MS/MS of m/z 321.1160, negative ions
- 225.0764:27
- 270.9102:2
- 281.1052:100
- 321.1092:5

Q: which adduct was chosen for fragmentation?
[M-H]-
Formula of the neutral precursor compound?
C15H16F2N4O2
Give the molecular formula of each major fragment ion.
281.1052 C15H13N4O2-; 225.0764 C12H9N4O-
Assigned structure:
CCC(=O)Nc1cccc(C(=O)Nc2c(C(F)F)n[nH]c2C)c1
Compound:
N-[3-(difluoromethyl)-5-methyl-1H-pyrazol-4-yl]-3-propanamidobenzamide
MS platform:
Bruker timsTOF Pro 2
Collision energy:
20 eV
Collision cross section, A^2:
196.7
